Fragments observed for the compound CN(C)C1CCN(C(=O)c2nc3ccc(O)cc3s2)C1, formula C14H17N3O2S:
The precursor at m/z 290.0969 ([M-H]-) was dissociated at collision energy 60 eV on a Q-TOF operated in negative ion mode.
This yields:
90.0350 Th, 7
120.9993 Th, 100 C6H3NS-
122.0074 Th, 2 C6H4NS-
148.9941 Th, 23 C7H3NOS-
150.0016 Th, 19 C7H4NOS-
163.0104 Th, 26 C8H5NOS-
245.0407 Th, 10 C12H9N2O2S-
